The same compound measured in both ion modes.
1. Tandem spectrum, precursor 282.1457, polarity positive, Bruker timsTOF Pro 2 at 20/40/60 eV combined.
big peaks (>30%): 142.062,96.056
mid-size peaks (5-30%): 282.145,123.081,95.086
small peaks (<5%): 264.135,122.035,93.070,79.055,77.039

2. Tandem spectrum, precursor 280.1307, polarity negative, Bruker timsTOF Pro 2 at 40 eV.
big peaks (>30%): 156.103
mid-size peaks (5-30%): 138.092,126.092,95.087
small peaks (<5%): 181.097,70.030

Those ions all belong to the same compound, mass 281.1384 from 282.1457 as [M+H]+; 281.1380 from 280.1307 as [M-H]-.
Anyone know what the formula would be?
C13H19N3O4
Assigned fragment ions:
from the [M-H]- precursor, 156.103 C8H14NO2-; 138.092 C8H12NO-; 126.092 C7H12NO-; 95.087 C7H11-
SMILES:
O=C(O)Cn1ccc(NC(=O)CCC2CCOCC2)n1
